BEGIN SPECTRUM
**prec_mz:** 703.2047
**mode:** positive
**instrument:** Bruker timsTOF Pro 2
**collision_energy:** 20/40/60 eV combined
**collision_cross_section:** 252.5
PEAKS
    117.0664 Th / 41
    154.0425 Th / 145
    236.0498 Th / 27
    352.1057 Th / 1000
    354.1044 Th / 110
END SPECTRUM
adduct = [2M+H]+
neutral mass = 351.0986
formula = C16H18ClN3O4
fragments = 352.1057 C16H19ClN3O4+, 154.0425 C8H9ClN+, 117.0664 C4H9N2O2+
groups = amide; lactam; carbamate; benzene ring; aryl chloride
smiles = CN1C(=O)CC(C(=O)NCC2COC(=O)N2)C1c1cccc(Cl)c1
